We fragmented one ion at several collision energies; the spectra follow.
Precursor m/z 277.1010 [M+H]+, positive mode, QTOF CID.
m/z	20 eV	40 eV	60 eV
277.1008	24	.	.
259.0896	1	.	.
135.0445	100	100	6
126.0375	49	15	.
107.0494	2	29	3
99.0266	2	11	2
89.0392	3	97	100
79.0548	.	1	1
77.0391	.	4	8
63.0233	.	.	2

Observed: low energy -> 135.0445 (C8H7O2+) base peak; high energy -> 89.0392 (C7H5+) base peak.
- So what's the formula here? C14H16N2O2S
- What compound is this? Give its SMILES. CCc1cnc(CNC(=O)c2cccc(CO)c2)s1
- Compound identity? N-[(5-ethyl-1,3-thiazol-2-yl)methyl]-3-(hydroxymethyl)benzamide
